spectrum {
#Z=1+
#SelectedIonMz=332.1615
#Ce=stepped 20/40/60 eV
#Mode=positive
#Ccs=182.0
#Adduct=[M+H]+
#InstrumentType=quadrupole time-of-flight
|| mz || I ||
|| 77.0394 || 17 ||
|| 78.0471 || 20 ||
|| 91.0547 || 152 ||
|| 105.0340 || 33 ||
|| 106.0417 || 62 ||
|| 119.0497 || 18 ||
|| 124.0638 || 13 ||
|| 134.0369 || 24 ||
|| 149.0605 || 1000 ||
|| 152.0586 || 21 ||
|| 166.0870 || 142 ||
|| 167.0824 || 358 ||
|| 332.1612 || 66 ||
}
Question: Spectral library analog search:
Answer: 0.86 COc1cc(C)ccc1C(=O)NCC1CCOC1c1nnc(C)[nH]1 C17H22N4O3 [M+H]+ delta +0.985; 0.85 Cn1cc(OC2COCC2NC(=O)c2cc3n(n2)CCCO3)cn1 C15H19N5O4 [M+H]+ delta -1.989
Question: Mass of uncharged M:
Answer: 331.1532
Question: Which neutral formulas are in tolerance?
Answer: C10H18F5N7 (-0.5 ppm), C17H21N3O4 (+3.1 ppm), C11H22N7O3P (+6.2 ppm); 44 CHNOPSFCl formulas within 10 ppm
Question: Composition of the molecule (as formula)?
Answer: C17H21N3O4
Question: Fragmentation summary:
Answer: 167.0824 C8H11N2O2+, 166.0870 C9H12NO2+, 149.0605 C9H9O2+, 105.0340 C7H5O+, 91.0547 C7H7+
Question: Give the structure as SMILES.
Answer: COc1cc(C)ccc1C(=O)NC(C)(C)c1ncc(OC)c(=O)[nH]1
